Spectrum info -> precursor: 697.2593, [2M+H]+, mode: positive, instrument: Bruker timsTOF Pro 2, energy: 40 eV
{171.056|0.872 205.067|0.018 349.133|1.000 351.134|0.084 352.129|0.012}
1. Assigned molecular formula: C16H20N4O3S
2. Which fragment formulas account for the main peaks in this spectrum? 349.133 C16H21N4O3S+; 171.056 C10H7N2O+
3. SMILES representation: c1(C(=O)N2CCC(NS(C)(=O)=O)CC2)cnn(-c2ccccc2)c1
